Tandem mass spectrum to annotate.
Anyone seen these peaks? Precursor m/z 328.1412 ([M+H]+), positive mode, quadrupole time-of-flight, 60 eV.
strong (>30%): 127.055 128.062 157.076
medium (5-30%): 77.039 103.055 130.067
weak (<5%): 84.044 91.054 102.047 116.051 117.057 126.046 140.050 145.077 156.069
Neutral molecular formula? C16H17N5O3
Assigned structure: O=C(CCC1NC(=O)NC1=O)NCc1ccc(-c2ccn[nH]2)cc1
